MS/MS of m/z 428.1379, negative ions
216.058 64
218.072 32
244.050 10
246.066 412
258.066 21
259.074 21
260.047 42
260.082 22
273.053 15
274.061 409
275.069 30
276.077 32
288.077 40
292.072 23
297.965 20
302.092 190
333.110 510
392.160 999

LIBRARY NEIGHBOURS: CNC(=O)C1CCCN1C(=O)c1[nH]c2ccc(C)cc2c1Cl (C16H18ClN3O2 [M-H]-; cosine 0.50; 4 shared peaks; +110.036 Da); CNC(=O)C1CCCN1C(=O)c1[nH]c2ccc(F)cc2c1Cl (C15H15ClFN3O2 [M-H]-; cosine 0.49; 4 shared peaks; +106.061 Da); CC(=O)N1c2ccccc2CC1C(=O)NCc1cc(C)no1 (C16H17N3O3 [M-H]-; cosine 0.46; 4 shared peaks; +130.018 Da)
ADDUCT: [M+Cl]-
NEUTRAL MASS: 393.1689
FORMULA: C22H23N3O4
GROUPS: methoxy, aniline nitrogen, benzene ring, pyrimidine, alkyne
SMILES: C#Cc1cccc(Nc2ncnc3cc(OCCOC)c(OCCOC)cc23)c1
NAME: Erlotinib
INSTRUMENT: Orbitrap ID-X, MSn scans merged into one pseudo-MS2
COLLISION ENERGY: merged NCE 15/20/40/60
